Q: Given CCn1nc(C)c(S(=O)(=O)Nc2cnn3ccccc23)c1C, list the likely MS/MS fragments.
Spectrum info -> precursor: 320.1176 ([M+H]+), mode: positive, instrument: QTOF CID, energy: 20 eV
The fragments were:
Big peaks, above 30% of base peak | 132.056 [C7H6N3+] 189.070 [C7H13N2O2S+] 320.119 [C14H18N5O2S+]
Mid-size peaks, 5-30% | 125.108 [C7H13N2+] 187.054 [C7H11N2O2S+] 191.066
Small peaks, below 5% | 105.045 [C6H5N2+] 256.156
Collision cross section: 170.9
